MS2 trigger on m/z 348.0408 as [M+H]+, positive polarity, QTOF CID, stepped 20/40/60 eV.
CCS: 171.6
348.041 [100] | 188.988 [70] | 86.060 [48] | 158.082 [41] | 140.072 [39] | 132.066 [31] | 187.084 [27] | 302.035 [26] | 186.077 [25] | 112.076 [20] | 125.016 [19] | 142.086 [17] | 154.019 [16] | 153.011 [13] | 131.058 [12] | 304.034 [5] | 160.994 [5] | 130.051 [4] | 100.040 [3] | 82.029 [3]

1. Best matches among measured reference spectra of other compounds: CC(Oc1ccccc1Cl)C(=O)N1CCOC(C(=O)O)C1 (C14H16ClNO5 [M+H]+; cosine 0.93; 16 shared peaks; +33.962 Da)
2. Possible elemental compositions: C9H16F2N3O3PS2 (-1.0 ppm), C8H10ClF4N7S (-2.3 ppm), C14H15Cl2NO5 (+2.3 ppm), C12H14ClF4NO2S (-10.0 ppm); 111 CHNOPSFCl formulas within 10 ppm
3. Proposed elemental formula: C14H15Cl2NO5
4. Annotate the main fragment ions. 188.988 C8H7Cl2O+, 158.082 C7H12NO3+, 86.060 C4H8NO+
5. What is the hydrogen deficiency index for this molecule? 7
6. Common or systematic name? 4-[2-(2,3-dichlorophenoxy)propanoyl]morpholine-2-carboxylic acid
7. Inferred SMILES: CC(Oc1cccc(Cl)c1Cl)C(=O)N1CCOC(C(=O)O)C1
